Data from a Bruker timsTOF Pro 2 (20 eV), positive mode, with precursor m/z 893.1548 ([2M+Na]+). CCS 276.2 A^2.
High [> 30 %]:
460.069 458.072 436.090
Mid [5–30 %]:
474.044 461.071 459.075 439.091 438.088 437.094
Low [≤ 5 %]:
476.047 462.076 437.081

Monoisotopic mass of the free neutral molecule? 435.0820. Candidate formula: C20H19ClFN3O3S. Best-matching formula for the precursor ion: C40H38Cl2F2N6NaO6S2+.
